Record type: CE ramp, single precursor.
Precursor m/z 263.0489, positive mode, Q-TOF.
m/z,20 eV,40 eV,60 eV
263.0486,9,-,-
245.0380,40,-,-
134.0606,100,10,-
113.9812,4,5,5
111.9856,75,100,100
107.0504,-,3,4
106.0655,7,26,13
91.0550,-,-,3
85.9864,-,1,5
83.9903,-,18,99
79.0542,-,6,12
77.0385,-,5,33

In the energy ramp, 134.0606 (C8H8NO+) starts as the base peak and 111.9856 (C4H2NOS+) ends as it.
{"adduct": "[M+H]+", "formula": "C12H10N2O3S", "smiles": "Cc1ccc(C(=O)O)cc1NC(=O)c1cscn1"}
